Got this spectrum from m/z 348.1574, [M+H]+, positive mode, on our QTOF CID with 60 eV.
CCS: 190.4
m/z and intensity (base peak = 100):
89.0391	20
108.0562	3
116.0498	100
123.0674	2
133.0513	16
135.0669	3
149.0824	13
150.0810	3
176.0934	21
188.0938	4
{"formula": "C18H17N7O", "smiles": "Cn1ncc2c(NC3CCN(Cc4ccc(C#N)cc4)C3=O)ncnc21"}
